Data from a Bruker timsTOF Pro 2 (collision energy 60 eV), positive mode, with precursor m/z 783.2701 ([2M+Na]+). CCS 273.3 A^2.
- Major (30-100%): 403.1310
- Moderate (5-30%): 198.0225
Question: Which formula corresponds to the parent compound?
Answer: C18H24N2O5S
Question: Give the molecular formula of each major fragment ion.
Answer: 198.0225 C8H8NO3S+
Question: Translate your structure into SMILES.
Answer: CCOc1ccc(CC(CNC(=O)C2CSCN2C(C)=O)C(=O)O)cc1
